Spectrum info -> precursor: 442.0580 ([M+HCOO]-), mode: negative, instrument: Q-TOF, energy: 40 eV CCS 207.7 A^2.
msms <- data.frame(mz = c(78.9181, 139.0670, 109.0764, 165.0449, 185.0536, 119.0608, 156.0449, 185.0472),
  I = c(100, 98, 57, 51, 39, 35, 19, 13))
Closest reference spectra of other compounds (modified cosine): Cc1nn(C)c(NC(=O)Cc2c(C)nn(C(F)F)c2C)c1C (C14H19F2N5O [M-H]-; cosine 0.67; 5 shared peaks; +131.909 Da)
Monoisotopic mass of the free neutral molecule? 397.0601
Formula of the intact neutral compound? C17H18BrF2N3O
Write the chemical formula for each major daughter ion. 185.0536 C8H7F2N2O-; 156.0449 C10H6NO-; 139.0670 C7H8FN2-; 119.0608 C7H7N2-; 109.0764 C6H9N2-; 78.9181 Br-
Resolved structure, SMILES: Cc1nn(C(F)F)c(C)c1CC(=O)NC1CC1c1ccccc1Br
What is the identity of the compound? N-[(1R,2S)-2-(2-bromophenyl)cyclopropyl]-2-[1-(difluoromethyl)-3,5-dimethyl-1H-pyrazol-4-yl]acetamide
